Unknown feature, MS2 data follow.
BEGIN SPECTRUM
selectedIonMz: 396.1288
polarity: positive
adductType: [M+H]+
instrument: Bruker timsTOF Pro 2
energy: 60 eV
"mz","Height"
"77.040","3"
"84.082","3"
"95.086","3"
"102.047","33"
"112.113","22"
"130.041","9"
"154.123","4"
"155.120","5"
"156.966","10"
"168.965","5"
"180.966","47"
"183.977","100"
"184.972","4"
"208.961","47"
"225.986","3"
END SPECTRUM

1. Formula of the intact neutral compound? C18H26BrN3O2
2. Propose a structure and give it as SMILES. C1(C(C)N)CCCN(C(=O)CC(NC(C)=O)c2ccc(Br)cc2)C1
